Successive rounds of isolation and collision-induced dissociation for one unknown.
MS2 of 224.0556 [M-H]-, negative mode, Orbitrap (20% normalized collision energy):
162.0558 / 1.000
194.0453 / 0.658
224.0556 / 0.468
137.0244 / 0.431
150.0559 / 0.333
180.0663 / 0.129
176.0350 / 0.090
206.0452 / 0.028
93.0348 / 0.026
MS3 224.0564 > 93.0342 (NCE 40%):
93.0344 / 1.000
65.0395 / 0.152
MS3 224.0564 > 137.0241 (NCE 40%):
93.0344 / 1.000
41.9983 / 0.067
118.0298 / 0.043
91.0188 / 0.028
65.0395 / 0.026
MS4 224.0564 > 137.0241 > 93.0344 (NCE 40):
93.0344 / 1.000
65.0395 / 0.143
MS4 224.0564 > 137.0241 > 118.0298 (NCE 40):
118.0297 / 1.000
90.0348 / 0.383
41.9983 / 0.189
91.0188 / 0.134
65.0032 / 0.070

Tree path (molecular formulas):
C10H10NO5- -(C4H5NO4)-> C6H5O-
{"formula": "C10H11NO5", "class": "Benzoic acids and derivatives", "smiles": "O=C(NC(CO)C(=O)O)c1ccccc1O", "name": "Madurastatin B2", "reported_from": "Actinomadura madurae"}
